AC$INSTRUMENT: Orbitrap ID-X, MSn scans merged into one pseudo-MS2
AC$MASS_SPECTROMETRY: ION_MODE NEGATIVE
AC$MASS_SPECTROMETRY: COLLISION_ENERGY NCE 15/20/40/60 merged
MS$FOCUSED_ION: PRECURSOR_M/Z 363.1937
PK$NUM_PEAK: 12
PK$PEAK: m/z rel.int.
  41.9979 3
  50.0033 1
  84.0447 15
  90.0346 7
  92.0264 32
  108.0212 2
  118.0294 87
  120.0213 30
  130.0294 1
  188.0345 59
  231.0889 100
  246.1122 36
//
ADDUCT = [M-H]-
FORMULA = C19H28N2O5
GROUPS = ester, amide, methoxy, benzene ring
SMILES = C(CNC(=O)C(CC(C)C)NC(=O)c1ccc(OC)cc1)CC(=O)OC
